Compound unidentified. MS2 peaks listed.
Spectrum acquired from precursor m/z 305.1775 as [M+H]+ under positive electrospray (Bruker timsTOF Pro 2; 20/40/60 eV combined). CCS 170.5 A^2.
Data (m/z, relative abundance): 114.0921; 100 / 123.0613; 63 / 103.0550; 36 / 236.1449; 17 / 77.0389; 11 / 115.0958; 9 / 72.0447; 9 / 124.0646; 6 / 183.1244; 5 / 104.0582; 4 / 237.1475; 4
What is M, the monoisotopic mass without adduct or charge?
304.1699
Best-matching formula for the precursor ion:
C16H22FN4O+
Can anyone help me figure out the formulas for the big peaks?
236.1449 C14H19FNO+, 183.1244 C8H15N4O+, 123.0613 C8H8F+, 114.0921 C6H12NO+, 77.0389 C6H5+, 72.0447 C3H6NO+
Ion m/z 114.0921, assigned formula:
C6H12NO+
How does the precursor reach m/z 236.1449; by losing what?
C2H3N3
What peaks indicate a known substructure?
77.0389 = phenyl
Based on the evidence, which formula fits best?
C16H21FN4O
Degrees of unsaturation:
8
Functional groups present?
amide; benzene ring; aryl fluoride
Annotated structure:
c1cc(C(C)N(CC)C(=O)CCCn2cncn2)ccc1F
